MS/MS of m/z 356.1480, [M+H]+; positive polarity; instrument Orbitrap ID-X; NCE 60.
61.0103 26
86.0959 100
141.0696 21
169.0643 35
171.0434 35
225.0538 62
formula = C20H21NO5
precursor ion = C20H22NO5+
fragments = 225.0538 C14H9O3+, 169.0643 C12H9O+, 86.0959 C5H12N+
diagnostic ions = 86.0959 = leucine/isoleucine immonium
class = Organic acids and derivatives > Carboxylic acids and derivatives > Amino acids, peptides, and analogues
smiles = CC(C)CC(NCc1c(O)ccc2c1oc(=O)c1ccccc12)C(=O)O
name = N-[(3-HYDROXY-6-OXO-6H-BENZO[C]CHROMEN-4-YL)METHYL]-L-LEUCINE
